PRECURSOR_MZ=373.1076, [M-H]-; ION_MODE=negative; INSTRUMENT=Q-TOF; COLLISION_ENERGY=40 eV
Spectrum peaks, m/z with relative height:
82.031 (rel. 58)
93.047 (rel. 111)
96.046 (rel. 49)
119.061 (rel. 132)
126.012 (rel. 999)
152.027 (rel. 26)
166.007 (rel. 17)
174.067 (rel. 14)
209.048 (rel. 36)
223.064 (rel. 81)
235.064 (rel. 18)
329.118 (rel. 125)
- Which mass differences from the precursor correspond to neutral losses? CO2 (carbon dioxide) to 329.118
- Which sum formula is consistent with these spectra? C18H19ClN4O3
- Which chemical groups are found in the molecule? carboxylic acid; amide; tertiary amine; aniline nitrogen; benzene ring; pyridine; piperazine
- What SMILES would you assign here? O=C(CN1CCN(c2cccc(C(=O)O)n2)CC1)Nc1ccc(Cl)cc1
